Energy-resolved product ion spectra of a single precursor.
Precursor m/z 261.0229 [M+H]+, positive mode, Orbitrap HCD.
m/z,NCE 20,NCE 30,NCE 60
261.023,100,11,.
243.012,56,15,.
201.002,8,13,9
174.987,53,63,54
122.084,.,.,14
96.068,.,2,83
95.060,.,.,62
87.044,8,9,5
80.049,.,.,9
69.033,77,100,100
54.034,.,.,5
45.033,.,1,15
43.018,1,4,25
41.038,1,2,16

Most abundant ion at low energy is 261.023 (C9H14BrN2O2+); at high energy it is 69.033 (C4H5O+).
FRAGMENTS	243.012 C9H12BrN2O+; 201.002 C7H10BrN2+; 174.987 C5H8BrN2+; 122.084 C7H10N2+; 96.068 C5H8N2+; 95.060 C5H7N2+; 69.033 C4H5O+; 45.033 C2H5O+
FORMULA	C9H13BrN2O2
SMILES	Cc1nn(C(C)CC(=O)O)c(C)c1Br
